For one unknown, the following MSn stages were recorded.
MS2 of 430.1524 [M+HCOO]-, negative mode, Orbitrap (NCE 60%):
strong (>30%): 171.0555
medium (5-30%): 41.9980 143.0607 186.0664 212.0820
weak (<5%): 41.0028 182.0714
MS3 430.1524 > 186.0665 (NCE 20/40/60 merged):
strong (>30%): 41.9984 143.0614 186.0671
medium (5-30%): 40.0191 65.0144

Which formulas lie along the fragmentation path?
C23H20N5O4- -(C13H12N2O3)-> C10H8N3O-
formula: C22H19N5O2
smiles: O=C(NCCn1nc(-c2ccccc2)ccc1=O)c1cc(-c2ccccc2)n[nH]1
